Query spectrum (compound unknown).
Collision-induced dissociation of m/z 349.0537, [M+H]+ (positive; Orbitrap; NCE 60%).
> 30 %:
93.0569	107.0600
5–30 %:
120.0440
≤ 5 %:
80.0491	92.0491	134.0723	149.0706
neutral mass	348.0473
fragments	149.0706 C8H9N2O+; 120.0440 C7H6NO+; 107.0600 C6H7N2+; 93.0569 C6H7N+; 80.0491 C5H6N+
formula	C16H17BrN2O2
groups	amide, benzene ring, pyridine, aryl bromide
smiles	c1(Br)cc(C)cc(C)c1OCC(=O)NCc1cccnc1
